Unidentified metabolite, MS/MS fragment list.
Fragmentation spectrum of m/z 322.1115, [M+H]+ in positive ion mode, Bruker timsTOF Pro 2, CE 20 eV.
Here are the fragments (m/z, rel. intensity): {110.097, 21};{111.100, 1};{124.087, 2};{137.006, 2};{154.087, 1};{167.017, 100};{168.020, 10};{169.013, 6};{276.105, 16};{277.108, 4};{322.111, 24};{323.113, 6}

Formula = C16H19NO4S
Smiles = O=C(O)C1C2CCCC2CN1C(=O)c1cc2c(s1)CCOC2
